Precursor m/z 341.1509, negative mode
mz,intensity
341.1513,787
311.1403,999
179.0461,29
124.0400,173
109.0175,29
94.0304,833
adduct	[M-H]-
formula	C19H22N2O4
neutral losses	CH2O (formaldehyde) to 311.1403
smiles	COc1cc(=O)[nH]cc1C(=O)N1CCCC(CO)(c2ccccc2)C1
name	5-[3-(hydroxymethyl)-3-phenylpiperidine-1-carbonyl]-4-methoxy-1,2-dihydropyridin-2-one
instrument	Bruker timsTOF Pro 2
collision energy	20/40/60 eV combined
ccs	188.0
